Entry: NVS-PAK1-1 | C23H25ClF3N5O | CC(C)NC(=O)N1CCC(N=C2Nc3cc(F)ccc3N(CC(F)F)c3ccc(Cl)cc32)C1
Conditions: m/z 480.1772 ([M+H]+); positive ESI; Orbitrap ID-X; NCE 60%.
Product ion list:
421.1038 -> 31 / 395.1242 -> 4 / 378.0978 -> 6 / 356.0833 -> 59 / 350.0664 -> 24 / 313.0781 -> 5 / 309.0398 -> 4 / 301.0779 -> 17 / 300.0700 -> 11 / 287.0259 -> 4 / 286.0544 -> 67 / 285.0469 -> 31 / 284.0506 -> 5 / 272.0392 -> 7 / 258.0354 -> 5 / 247.0434 -> 4 / 223.0666 -> 8 / 96.0442 -> 5 / 70.0650 -> 100 / 68.0493 -> 7
